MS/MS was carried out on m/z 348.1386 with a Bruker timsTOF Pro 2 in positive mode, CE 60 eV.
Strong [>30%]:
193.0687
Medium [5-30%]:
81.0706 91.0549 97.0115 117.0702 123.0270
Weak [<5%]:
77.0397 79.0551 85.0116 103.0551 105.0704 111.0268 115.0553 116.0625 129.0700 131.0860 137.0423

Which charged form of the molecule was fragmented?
[M+H]+
What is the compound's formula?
C17H21N3O3S
Structure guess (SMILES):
O=C(c1csc(C2CCCCC2)c1)N1CCOCC1c1ncon1
